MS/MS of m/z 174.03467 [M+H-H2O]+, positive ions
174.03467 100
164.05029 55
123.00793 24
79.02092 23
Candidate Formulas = C10H6FNO2 (-1.6 ppm), C5H7ClFN5 (+2.9 ppm), C13H5NO (+4.4 ppm)
Formula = C10H6FNO2
Precursor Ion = C10H5FNO+
Instrument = Orbitrap ID-X
Collision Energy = NCE 20
